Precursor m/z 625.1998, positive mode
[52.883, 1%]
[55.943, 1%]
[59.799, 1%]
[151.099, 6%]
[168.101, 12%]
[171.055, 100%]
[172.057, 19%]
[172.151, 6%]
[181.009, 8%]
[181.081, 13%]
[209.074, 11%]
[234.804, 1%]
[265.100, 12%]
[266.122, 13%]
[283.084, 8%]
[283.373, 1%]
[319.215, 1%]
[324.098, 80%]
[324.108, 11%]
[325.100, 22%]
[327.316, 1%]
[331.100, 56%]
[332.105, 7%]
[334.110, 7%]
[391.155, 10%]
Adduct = [2M+Na]+
Formula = C15H15N3O4
Smiles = O=C(O)C1CN(C(=O)c2ccccc2-n2cccn2)CCO1
Name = 4-[2-(1H-pyrazol-1-yl)benzoyl]morpholine-2-carboxylic acid
Instrument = Bruker timsTOF Pro 2
Collision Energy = 60 eV
Ccs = 229.9
